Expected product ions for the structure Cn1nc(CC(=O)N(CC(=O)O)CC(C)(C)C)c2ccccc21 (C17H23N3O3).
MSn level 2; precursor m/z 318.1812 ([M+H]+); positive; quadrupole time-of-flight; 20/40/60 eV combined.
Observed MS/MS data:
91.0549:13
100.1126:11 <C6H14N+>
117.0577:4
118.0656:13
145.0766:100 <C9H9N2+>
146.1181:23 <C7H16NO2+>
173.0715:11 <C10H9N2O+>
191.0819:8
272.1762:6 <C16H22N3O+>
300.1716:7 <C17H22N3O2+>
318.1821:20 <C17H24N3O3+>
CCS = 178.1
